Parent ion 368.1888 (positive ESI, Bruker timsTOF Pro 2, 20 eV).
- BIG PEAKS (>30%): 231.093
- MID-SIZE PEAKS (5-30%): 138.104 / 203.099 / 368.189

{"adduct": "[M+H]+", "neutral_mass": "367.1808", "formula": "C20H22FN5O", "fragments": "231.093 C13H12FN2O+; 203.099 C12H12FN2+", "smiles": "CC1CC1c1cc(NC(=O)C2CCN(c3ccc(C#N)cc3F)CC2)[nH]n1", "name": "1-(4-cyano-2-fluorophenyl)-N-[3-(2-methylcyclopropyl)-1H-pyrazol-5-yl]piperidine-4-carboxamide"}
